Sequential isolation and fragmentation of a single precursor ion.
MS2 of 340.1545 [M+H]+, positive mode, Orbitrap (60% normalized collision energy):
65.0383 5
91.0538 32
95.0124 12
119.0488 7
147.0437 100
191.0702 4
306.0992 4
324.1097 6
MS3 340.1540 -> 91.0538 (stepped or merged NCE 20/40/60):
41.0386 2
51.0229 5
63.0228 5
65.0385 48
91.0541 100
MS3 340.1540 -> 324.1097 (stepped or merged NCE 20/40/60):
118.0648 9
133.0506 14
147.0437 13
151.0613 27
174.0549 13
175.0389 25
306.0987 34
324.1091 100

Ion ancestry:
C20H22NO4+ -(C13H15NO4)-> C7H7+
Which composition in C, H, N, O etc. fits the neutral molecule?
C20H21NO4
2D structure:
CC(C)c1ccc(OCC(=O)NCc2ccc(-c3ccco3)o2)cc1
